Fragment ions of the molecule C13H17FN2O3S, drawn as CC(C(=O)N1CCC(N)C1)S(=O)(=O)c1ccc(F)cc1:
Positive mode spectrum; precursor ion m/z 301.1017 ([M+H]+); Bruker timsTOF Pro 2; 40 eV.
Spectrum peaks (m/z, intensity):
158.9921,62 <C6H4FO2S+> / 142.9969,23 <C6H4FOS+> / 142.1109,100 <C7H14N2O+> / 141.1034,17 <C7H13N2O+> / 125.0845,9 <C7H11NO+>
123.0610,32 / 123.0364,12 / 123.0248,12 / 113.1078,6 <C6H13N2+> / 111.0925,8 <C6H11N2+>
103.0548,11 / 95.0614,6 / 95.0296,79 <C6H4F+> / 87.0920,18 <C4H11N2+> / 86.0846,27 <C4H10N2+>
85.0764,46 <C4H9N2+> / 71.0608,13 <C3H7N2+> / 70.0659,31 <C4H8N+> / 69.0582,51 <C4H7N+> / 68.0500,63 <C4H6N+>
Ion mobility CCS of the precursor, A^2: 166.6
